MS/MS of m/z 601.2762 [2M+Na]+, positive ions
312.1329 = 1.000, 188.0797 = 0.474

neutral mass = 289.1426
formula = C15H19N3O3
fragments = 312.1329 C15H19N3NaO3+, 188.0797 C8H11N3NaO+
smiles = c1c(C(=O)NC2CC(C(=O)O)C3CC23)nn2c1CCCC2
instrument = Bruker timsTOF Pro 2
collision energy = 60 eV
ccs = 257.7
